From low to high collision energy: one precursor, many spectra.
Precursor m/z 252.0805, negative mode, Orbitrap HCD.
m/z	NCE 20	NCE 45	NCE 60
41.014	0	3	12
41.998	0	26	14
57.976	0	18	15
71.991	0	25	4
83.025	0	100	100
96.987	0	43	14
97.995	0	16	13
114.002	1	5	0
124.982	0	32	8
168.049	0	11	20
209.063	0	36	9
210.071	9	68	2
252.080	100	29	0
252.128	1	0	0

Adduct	[M-H]-
Formula	C11H15N3O2S
Smiles	n1c(C(=O)N2CCCCC2)csc1NC(C)=O
